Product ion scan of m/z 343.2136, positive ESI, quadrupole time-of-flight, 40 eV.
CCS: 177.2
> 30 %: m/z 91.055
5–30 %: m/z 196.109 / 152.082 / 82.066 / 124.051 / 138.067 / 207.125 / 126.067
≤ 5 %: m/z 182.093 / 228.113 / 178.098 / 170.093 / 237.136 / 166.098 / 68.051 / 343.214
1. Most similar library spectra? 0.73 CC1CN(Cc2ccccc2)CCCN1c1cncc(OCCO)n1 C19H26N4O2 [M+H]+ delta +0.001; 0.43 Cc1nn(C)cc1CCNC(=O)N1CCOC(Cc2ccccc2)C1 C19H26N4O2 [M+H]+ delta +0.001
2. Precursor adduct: [M+H]+
3. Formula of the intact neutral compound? C19H26N4O2
4. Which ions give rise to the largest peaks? 196.109 C9H14N3O2+, 152.082 C7H10N3O+, 91.055 C7H7+
5. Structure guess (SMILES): CC1CN(Cc2ccccc2)CCN(c2cncc(OCCO)n2)C1
